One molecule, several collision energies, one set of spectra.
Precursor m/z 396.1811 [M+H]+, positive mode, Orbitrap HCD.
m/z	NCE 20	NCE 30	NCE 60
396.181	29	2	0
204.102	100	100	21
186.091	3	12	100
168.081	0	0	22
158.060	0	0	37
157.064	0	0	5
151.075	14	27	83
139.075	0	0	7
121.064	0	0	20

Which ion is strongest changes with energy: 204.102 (C12H14NO2+) at the low end, 186.091 (C12H12NO+) at the high end.
Molecular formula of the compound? C23H25NO5. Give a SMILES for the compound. COc1ccc(CCC(=O)N2CCCC3(C2)OC(=O)c2ccccc23)c(OC)c1.
